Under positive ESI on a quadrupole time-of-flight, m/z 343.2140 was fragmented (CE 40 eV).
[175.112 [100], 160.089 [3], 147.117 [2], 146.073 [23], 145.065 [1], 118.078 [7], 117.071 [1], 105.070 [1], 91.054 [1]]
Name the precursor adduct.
[M+H]+
Predicted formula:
C19H26N4O2
What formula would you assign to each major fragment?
175.112 C12H15O+; 118.078 C9H10+
Which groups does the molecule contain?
amide; benzene ring; piperidine
Canonical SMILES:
CCC(C)(C)c1ccc(C(=O)N2CCC(c3nc(=O)[nH][nH]3)CC2)cc1
